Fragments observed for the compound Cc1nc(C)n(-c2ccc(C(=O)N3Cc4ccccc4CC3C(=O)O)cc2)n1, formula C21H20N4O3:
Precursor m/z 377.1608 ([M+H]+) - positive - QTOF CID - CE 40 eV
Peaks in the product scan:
# m/z	intensidad [%]	asignación
132.0811	3.1	C9H10N+
142.0654	2.1	C10H8N+
159.0565	3.5
173.0953	15.0
202.0980	16.3	C11H12N3O+
217.1094	3.3	C11H13N4O+
218.0931	100.0
229.1089	32.7	C12H13N4O+
331.1566	2.0	C20H19N4O+
333.1719	84.5	C20H21N4O+
349.1666	12.1	C20H21N4O2+
377.1618	10.2	C21H21N4O3+
